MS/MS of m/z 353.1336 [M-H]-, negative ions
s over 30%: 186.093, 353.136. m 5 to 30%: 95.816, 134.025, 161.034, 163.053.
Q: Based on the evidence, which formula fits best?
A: C17H23FN2O3S
Q: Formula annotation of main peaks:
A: 186.093 C12H12NO-
Q: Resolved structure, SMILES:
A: CS(=O)(=O)NC1CCN(C(=O)C2(c3ccccc3F)CCCC2)C1
Q: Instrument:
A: Bruker timsTOF Pro 2
Q: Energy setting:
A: 40 eV
Q: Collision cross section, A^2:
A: 188.4
